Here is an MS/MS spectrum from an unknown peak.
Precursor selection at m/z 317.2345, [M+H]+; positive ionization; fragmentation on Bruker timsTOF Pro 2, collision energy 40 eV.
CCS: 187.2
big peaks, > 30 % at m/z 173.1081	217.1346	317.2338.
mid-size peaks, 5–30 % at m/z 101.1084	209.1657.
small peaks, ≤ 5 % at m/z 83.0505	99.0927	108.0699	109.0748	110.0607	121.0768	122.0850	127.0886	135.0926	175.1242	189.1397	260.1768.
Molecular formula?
C18H28N4O
Structure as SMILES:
Cc1cc(N2CCC(CC(=O)N3CCN(C)CC3)CC2)ccn1
